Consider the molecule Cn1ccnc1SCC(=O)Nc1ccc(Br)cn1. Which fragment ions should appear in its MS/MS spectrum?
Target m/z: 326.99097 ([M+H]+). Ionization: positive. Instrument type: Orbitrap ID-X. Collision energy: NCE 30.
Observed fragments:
115.03249 = 4 [C4H7N2S+]
127.03242 = 8 [C5H7N2S+]
155.02727 = 100 [C6H7N2OS+]
184.97099 = 3 [C6H6BrN2+]
212.96584 = 65 [C7H6BrN2O+]
